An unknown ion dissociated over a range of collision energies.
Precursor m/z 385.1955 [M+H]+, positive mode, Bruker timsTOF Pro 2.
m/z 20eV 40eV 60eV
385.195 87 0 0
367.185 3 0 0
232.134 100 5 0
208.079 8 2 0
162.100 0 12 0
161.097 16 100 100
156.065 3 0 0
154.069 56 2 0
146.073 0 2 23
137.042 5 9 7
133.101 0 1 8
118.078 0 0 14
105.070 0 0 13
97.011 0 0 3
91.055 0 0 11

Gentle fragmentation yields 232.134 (C14H18NO2+) as the main ion, while stronger fragmentation makes 161.097 (C11H13O+) the main ion.
- Product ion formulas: 232.134 C14H18NO2+, 161.097 C11H13O+, 154.069 C8H12NS+, 146.073 C10H10O+, 118.078 C9H10+
- What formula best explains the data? C22H28N2O2S
- SMILES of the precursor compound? CC(C)(C)c1ccc(C(=O)NCCC(=O)N2CCCC2c2cccs2)cc1
- Annotated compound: 4-tert-butyl-N-{3-oxo-3-[2-(thiophen-2-yl)pyrrolidin-1-yl]propyl}benzamide
